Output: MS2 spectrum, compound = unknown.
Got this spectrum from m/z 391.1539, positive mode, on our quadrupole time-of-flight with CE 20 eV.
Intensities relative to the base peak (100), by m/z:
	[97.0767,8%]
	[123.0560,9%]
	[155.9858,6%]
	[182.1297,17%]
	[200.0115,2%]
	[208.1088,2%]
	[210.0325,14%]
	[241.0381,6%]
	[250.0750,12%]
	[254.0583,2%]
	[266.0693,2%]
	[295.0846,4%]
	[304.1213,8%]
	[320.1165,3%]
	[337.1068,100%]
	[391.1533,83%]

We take [M+H]+, so the intact neutral weighs 391.1539 - 1.0073 = 390.1466 Da.
Accurate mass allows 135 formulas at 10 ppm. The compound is C19H23ClN4O3 (+1.9 ppm, 10 rings plus double bonds).
Product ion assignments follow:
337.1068 C15H18ClN4O3+, loss of C4H6
295.0846 C14H16ClN2O3+, loss of C5H8N2
241.0381 C10H10ClN2O3+, loss of C9H14N2
210.0325 C10H9ClNO2+, loss of C9H15N3O
182.1297 C9H16N3O+, loss of C10H8ClNO2
155.9858 C6H3ClNO2+, loss of C13H21N3O
123.0560 C6H7N2O+, loss of C13H17ClN2O2
97.0767 C5H9N2+, loss of C14H15ClN2O3
The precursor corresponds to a C19H23ClN4O3 species with structure CCn1cc(C2CN(C(=O)c3cnc(OCC4CC4)c(Cl)c3)CCO2)cn1.
